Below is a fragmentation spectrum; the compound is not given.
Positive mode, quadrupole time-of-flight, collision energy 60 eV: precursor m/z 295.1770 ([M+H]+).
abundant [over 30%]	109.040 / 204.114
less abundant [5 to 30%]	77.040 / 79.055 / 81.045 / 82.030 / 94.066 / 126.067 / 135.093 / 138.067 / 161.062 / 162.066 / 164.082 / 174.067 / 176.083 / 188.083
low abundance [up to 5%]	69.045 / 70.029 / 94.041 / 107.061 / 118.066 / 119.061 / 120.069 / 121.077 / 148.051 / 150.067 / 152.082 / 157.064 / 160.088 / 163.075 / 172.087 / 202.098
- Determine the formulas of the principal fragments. 204.114 C11H14N3O+; 188.083 C10H10N3O+; 138.067 C6H8N3O+; 109.040 C5H5N2O+; 77.040 C6H5+
- Identify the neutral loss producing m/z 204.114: C3H9NO2
- Give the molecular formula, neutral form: C14H22N4O3
- Determine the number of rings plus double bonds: 6
- Functional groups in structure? amide, alcohol, methoxy, aniline nitrogen, piperidine, pyrimidine
- Any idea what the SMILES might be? COc1ccnc(N2CCCC(O)(CC(=O)N(C)C)C2)n1
